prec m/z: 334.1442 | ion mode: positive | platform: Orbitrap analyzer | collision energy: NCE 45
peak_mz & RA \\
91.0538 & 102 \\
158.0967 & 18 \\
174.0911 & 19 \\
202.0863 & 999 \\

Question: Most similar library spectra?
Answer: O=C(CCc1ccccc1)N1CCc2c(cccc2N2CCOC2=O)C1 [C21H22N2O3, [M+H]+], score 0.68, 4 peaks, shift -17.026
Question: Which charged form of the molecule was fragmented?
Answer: [M+H]+
Question: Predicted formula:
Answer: C21H19NO3
Question: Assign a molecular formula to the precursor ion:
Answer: C21H20NO3+
Question: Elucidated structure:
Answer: c1(C(=O)C(C)OC(=O)c2cc(C)nc3ccc(C)cc23)ccccc1
